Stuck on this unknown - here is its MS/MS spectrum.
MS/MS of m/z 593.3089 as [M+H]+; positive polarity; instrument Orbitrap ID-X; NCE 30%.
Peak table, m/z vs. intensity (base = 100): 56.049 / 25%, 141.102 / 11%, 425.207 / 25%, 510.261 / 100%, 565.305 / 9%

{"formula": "C32H36N10O2", "smiles": "CN1CCN(c2ccc3nc(-c4ccc5nc(-c6cccc(OCCCC(=O)NCCCN=[N+]=[N-])c6)[nH]c5c4)[nH]c3c2)CC1", "name": "Targapremir-210"}
